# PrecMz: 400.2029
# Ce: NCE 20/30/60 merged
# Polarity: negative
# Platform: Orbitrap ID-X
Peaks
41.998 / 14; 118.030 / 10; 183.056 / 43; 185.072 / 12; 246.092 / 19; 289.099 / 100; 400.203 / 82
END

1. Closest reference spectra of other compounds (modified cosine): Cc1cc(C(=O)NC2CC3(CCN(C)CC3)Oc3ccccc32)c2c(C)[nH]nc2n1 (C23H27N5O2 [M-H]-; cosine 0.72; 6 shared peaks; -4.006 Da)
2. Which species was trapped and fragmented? [M-H]-
3. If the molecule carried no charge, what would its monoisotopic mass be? 401.2103
4. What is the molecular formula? C25H27N3O2
5. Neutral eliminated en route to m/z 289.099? C7H13N
6. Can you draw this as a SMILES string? Cc1nc2ccccc2cc1C(=O)NC1CC2(CCN(C)CC2)Oc2ccccc21
